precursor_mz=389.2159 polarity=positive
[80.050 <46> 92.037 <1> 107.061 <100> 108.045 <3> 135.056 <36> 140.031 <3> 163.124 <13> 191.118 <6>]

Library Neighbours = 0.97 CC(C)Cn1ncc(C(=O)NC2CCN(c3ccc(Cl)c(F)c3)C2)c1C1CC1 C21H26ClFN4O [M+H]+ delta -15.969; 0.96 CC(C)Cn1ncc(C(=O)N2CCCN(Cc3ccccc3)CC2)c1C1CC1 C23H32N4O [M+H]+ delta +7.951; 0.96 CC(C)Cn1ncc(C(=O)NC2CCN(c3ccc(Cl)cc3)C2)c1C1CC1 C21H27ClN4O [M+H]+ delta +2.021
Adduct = [M+H]+
Formula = C21H26F2N4O
Fragments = 191.118 C11H15N2O+; 140.031 C7H4F2N+; 135.056 C7H7N2O+; 107.061 C6H7N2+; 80.050 C5H6N+
Groups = amide; aniline nitrogen; benzene ring; pyrrolidine; pyrazole; aryl fluoride
Smiles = CC(C)Cn1ncc(C(=O)NC2CCN(c3ccc(F)cc3F)C2)c1C1CC1
Instrument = Bruker timsTOF Pro 2
Collision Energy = 60 eV
Ccs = 196.9
